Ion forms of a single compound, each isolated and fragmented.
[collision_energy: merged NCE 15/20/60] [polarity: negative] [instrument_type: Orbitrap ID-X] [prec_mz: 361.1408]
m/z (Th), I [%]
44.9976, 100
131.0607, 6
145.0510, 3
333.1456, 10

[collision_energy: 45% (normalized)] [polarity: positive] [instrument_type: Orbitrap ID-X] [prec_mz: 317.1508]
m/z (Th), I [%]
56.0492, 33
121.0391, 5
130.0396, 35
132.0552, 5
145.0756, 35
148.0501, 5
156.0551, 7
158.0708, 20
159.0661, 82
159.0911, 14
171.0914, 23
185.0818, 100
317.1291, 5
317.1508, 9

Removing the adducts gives 316.1426 from 361.1408 as [M+HCOO]-, 316.1435 from 317.1508 as [M+H]+.
Based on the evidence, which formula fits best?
C18H16N6
Main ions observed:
from the [M+H]+ precursor, 185.0818 C10H9N4+, 159.0661 C8H7N4+, 145.0756 C9H9N2+, 130.0396 C7H4N3+, 56.0492 C3H6N+
Structure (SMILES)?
Cc1nc2ccccc2n1C1CN(c2ncnc3ncccc23)C1
